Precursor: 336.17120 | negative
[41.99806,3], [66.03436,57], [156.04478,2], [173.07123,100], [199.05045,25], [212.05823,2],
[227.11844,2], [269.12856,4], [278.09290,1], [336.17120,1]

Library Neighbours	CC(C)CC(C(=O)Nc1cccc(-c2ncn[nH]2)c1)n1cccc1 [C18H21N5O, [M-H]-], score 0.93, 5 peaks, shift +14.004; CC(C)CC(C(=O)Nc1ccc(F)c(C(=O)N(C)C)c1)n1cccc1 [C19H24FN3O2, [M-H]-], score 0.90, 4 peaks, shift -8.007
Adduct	[M-H]-
Formula	C20H23N3O2
Fragments	269.12856 C16H17N2O2-, 199.05045 C11H7N2O2-, 173.07123 C10H9N2O-, 66.03436 C4H4N-
Smiles	Cc1cc(=O)[nH]c2cc(NC(=O)C(CC(C)C)n3cccc3)ccc12
Instrument	Orbitrap ID-X
Collision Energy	NCE 60%
